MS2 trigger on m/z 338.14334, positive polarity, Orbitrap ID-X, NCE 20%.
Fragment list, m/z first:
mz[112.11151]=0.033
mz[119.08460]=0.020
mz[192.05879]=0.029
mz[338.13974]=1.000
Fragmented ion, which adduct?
[M+H]+
What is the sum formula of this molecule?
C18H19N5S
Inferred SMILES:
c1cnc2nc(C3CCN(c4nnc(C5CC5)s4)CC3)ccc2c1
